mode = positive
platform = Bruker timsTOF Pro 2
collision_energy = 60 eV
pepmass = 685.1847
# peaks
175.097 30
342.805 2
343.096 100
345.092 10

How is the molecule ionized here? [2M+H]+
Neutral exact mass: 342.0884
Molecular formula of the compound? C17H15ClN4O2
Assign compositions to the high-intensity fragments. 343.096 C17H16ClN4O2+; 175.097 C9H11N4+
What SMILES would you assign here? Cc1nc(-c2cccc(NC(=O)Cc3ccc(O)cc3Cl)c2)n[nH]1
Which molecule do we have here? 2-(2-chloro-4-hydroxyphenyl)-N-[3-(5-methyl-1H-1,2,4-triazol-3-yl)phenyl]acetamide
